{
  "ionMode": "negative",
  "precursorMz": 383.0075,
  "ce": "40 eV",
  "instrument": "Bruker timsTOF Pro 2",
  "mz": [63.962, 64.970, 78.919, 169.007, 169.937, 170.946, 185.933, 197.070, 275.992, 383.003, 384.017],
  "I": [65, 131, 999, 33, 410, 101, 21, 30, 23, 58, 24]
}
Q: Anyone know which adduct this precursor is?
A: [M-H]-
Q: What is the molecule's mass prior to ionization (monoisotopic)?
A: 384.0143
Q: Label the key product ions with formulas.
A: 170.946 C6H4BrO-, 169.937 C6H3BrO-, 78.919 Br-, 64.970 HO2S-, 63.962 O2S-
Q: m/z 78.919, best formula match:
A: Br-
Q: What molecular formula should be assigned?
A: C15H17BrN2O3S
Q: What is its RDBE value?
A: 8
Q: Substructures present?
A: sulfonamide, benzene ring, pyridine, aryl bromide
Q: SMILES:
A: Brc1ccc(S(=O)(=O)NCc2cccnc2)cc1OCCC
